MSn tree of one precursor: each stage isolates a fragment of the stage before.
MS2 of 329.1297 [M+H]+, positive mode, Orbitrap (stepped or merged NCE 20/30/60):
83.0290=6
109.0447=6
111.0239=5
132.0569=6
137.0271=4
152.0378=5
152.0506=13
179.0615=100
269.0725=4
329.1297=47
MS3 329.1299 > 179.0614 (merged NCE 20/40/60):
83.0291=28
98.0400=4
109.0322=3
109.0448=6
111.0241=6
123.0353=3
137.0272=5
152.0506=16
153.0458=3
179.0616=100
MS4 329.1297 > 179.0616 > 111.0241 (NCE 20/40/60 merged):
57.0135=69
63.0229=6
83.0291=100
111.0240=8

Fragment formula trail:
C18H18FN2O3+ -(C9H10O2)-> C9H8FN2O+
{"formula": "C18H17FN2O3", "smiles": "COc1ccc(C2CN(c3nc4ccc(F)cc4o3)CCO2)cc1"}
